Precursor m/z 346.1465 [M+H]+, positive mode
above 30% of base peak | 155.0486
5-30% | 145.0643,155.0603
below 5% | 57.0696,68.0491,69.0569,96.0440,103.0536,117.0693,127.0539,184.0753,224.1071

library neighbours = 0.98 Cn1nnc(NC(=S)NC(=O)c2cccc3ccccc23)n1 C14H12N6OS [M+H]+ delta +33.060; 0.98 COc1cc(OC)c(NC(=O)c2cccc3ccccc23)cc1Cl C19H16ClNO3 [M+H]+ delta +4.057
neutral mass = 345.1399
candidate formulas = C9H21F2N7O3S (-0.7 ppm), C16H21F2NO5 (+1.3 ppm), C19H23NO3S (-1.9 ppm), C13H22F3NO6 (-2.0 ppm), C11H25ClFN5O2S (-2.7 ppm); 30 CHNOPSFCl formulas within 5 ppm
formula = C19H23NO3S
smiles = CC(C)(C)S(=O)(=O)C1CCN(C(=O)c2ccc3ccccc3c2)C1
instrument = Orbitrap ID-X
collision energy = NCE 60
